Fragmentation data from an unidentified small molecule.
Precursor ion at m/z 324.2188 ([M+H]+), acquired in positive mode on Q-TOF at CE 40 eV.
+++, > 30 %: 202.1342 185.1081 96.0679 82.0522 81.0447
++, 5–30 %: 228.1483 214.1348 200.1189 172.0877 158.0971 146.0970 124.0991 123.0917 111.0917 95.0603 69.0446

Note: [M+H]+ assumed; M = 324.2188 - 1.0073 = 323.2115 Da.
Considering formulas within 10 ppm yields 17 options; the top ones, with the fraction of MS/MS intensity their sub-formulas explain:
C19H25N5 +1.6 ppm, 99%
C16H26FN5O -1.9 ppm, 78%
C16H29N5S -8.8 ppm, 78%
Of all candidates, C19H25N5 explains the product ions best (+1.6 ppm, RDBE 10).
Can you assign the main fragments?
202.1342 C12H16N3+, loss of C7H10N2
200.1189 C12H14N3+, loss of C7H12N2
185.1081 C12H13N2+, loss of C7H13N3
124.0991 C7H12N2+, loss of C12H14N3
123.0917 C7H11N2+, loss of C12H15N3
96.0679 C5H8N2+, loss of C14H18N3
95.0603 C5H7N2+, loss of C14H19N3
82.0522 C4H6N2+, loss of C15H20N3
81.0447 C4H5N2+, loss of C15H21N3
Annotation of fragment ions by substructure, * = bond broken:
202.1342 *Nc1cnn(-c2ccccc2C)c1CC
200.1189 *Nc1cnn(-c2ccccc2C)c1CC
185.1081 *c1cnn(-c2ccccc2C)c1CC
124.0991 *Cc1cncn1C(C)C
These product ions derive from CCc1c(NCc2cncn2C(C)C)cnn1-c1ccccc1C, molecular formula C19H25N5.
Heads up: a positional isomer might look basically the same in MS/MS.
